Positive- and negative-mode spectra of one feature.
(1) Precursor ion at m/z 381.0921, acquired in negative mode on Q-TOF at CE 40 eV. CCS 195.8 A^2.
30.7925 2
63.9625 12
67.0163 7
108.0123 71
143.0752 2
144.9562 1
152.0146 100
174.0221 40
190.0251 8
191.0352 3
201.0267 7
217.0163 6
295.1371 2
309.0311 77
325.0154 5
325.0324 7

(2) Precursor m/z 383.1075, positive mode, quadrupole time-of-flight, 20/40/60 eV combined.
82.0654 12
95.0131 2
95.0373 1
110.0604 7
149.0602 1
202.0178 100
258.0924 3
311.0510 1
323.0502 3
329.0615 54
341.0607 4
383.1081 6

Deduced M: 382.0994 from 381.0921 as [M-H]-, 382.1002 from 383.1075 as [M+H]+.
What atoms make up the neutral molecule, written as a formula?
C17H19FN2O5S
Product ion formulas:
from the [M+H]+ precursor, 341.0607 C14H14FN2O5S+; 329.0615 C13H14FN2O5S+; 323.0502 C14H12FN2O4S+
In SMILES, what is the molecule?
CN(C)S(=O)(=O)c1cc(C(=O)Nc2ccc(F)cc2OCC2CC2)co1
